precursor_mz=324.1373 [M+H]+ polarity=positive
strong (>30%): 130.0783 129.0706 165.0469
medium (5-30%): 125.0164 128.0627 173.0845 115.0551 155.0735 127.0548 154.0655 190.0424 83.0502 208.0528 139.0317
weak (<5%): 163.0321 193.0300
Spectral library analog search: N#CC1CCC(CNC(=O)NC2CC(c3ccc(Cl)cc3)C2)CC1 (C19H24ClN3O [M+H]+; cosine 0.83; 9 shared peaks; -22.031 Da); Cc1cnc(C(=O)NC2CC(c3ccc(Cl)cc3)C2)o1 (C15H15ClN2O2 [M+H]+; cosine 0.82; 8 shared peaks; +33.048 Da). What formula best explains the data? C17H22ClNO3. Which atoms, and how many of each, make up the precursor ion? C17H23ClNO3+. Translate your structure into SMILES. c1ccc(Cl)c2c1C(C)CN(C(=O)CC(C)(C)CC(=O)O)C2. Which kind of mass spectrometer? Bruker timsTOF Pro 2. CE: 60 eV. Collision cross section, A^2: 173.1.
